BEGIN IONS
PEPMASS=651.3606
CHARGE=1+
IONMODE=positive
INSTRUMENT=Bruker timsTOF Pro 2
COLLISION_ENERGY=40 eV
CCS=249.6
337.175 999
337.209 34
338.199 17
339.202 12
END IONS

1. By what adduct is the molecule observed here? [2M+Na]+
2. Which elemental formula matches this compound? C16H22N6O
3. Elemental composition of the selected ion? C32H44N12NaO2+
4. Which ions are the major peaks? 337.175 C16H22N6NaO+
